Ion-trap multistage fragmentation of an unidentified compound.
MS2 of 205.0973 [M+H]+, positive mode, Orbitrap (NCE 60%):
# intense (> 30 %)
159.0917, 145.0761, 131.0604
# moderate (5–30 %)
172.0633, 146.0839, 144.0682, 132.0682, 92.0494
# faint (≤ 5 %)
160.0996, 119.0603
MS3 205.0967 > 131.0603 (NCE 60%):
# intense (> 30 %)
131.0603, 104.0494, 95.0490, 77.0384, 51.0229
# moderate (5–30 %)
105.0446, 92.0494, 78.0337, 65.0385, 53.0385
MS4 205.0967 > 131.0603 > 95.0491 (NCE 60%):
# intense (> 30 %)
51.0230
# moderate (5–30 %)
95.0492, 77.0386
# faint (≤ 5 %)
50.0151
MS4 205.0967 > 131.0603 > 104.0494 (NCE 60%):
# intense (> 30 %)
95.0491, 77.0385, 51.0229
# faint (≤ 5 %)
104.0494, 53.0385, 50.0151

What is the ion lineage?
C11H13N2O2+ -(C3H6O2)-> C8H7N2+ -(CHN)-> C7H6N+
1. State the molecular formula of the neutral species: C11H12N2O2
2. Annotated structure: CCc1nc2ccccc2n1CC(=O)O
